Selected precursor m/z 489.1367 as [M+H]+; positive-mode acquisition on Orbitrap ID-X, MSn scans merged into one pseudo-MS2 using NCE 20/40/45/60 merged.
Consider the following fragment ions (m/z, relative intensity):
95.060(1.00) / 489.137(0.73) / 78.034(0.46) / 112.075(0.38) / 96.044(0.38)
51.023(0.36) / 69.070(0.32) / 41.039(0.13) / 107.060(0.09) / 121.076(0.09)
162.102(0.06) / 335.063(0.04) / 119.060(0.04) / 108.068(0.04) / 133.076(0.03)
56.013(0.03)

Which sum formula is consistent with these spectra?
C21H24N6O4S2
SMILES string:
O=C(c1nnc(-c2csc(S(=O)(=O)N3CCN(c4ccccn4)CC3)c2)o1)N1CCCCC1
Identified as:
1-({4-[5-(PIPERIDINE-1-CARBONYL)-1,3,4-OXADIAZOL-2-YL]THIOPHEN-2-YL}SULFONYL)-4-(PYRIDIN-2-YL)PIPERAZINE
